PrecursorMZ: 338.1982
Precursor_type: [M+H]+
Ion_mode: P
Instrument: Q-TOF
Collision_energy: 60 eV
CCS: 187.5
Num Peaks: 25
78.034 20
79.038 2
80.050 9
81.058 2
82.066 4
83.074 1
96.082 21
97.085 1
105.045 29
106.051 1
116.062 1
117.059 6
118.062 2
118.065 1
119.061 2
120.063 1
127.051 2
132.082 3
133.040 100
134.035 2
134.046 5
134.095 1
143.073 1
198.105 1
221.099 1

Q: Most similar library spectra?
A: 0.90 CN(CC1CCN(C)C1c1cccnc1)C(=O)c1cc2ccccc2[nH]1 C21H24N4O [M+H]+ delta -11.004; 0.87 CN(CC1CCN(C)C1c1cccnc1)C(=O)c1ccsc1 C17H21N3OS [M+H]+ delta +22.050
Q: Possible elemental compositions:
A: C19H23N5O (+2.0 ppm), C16H29F2NO2S (+6.6 ppm), C13H28ClN5O3 (+8.5 ppm); 23 CHNOPSFCl formulas within 10 ppm
Q: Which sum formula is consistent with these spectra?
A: C19H23N5O
Q: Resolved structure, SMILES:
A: CN(CC1CCN(C)C1c1cccnc1)C(=O)c1cc(C#N)cn1C
Q: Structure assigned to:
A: 4-cyano-N,1-dimethyl-N-{[(2R,3S)-1-methyl-2-(pyridin-3-yl)pyrrolidin-3-yl]methyl}-1H-pyrrole-2-carboxamide
